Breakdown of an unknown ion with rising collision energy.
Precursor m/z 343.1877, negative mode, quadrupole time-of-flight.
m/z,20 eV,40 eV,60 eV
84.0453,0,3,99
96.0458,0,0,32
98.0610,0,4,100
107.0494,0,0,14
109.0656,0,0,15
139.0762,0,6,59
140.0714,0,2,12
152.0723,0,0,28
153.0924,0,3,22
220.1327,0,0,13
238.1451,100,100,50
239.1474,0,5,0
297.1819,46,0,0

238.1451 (C13H20NO3-) is most intense at low collision energy but is overtaken by 98.0610 (C5H8NO-) at high collision energy.
adduct	[M+HCOO]-
fragments	297.1819 C15H25N2O4-, 238.1451 C13H20NO3-, 220.1327 C13H18NO2-, 153.0924 C9H13O2-, 152.0723 C8H10NO2-, 140.0714 C7H10NO2-, 139.0762 C8H11O2-, 109.0656 C7H9O-
formula	C15H26N2O4
smiles	NC(=O)CC1(O)CCCN(C(=O)CCC2CCOCC2)C1
